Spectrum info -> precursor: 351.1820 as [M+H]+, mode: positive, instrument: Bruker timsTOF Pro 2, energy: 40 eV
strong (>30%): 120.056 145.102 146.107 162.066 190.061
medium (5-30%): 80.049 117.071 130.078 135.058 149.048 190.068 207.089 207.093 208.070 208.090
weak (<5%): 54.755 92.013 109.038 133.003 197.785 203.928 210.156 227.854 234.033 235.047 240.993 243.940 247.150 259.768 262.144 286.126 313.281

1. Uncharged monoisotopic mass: 350.1743
2. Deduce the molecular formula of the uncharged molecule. C20H22N4O2
3. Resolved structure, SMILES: Cc1oc(-c2cnn(C)c2)nc1C(=O)NC1(C)CCCc2ccccc21
